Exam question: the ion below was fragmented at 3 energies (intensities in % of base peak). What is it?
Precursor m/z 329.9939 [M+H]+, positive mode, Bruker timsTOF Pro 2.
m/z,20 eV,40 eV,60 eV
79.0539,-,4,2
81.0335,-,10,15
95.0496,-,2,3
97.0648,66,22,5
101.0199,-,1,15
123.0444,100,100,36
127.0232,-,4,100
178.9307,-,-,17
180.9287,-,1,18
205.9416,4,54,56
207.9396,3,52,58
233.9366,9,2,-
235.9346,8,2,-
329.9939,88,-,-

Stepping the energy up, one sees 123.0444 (C7H7O2+) lose its lead to 127.0232 (C6H3F2N+).
fragments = 205.9416 C6H3BrF2N+, 127.0232 C6H3F2N+, 123.0444 C7H7O2+, 97.0648 C6H9O+, 81.0335 C5H5O+
formula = C13H10BrF2NO2
smiles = O=C(Nc1c(F)cc(F)cc1Br)c1cc(C)oc1C
